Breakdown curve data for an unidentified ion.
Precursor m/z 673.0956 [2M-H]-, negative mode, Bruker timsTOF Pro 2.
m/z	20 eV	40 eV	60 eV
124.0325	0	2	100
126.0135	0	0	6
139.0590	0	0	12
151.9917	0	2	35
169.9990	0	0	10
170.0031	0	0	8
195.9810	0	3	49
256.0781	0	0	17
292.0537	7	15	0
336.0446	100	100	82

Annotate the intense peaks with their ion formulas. 336.0446 C16H12ClFNO4-, 256.0781 C15H11FNO2-, 195.9810 C8H3ClNO3-. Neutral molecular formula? C16H13ClFNO4. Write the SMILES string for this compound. COc1ccc(CC(=O)Nc2ccc(C(=O)O)c(Cl)c2)cc1F. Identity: 2-chloro-4-[2-(3-fluoro-4-methoxyphenyl)acetamido]benzoic acid.
